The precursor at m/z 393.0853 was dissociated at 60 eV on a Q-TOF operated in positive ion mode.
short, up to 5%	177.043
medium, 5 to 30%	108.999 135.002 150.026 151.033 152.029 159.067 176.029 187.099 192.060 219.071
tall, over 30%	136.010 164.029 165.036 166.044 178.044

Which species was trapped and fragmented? [M+H]+
Elemental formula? C17H17FN4O2S2
What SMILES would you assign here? Cc1ccc(S(=O)(=O)N2CCN(c3ncnc4ccsc34)CC2)cc1F
